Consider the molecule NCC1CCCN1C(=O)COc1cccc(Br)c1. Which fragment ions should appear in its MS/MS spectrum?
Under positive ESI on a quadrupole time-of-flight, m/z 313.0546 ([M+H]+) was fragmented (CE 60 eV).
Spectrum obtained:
Ion m/z | int
---: | ---:
70.065 | 8
74.015 | 2
76.032 | 3
77.039 | 4
78.047 | 8
82.066 | 10
83.074 | 3
84.082 | 46
96.082 | 4
112.075 | 3
154.950 | 100
156.965 | 4
182.955 | 5
184.960 | 7
CCS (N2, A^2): 162.1
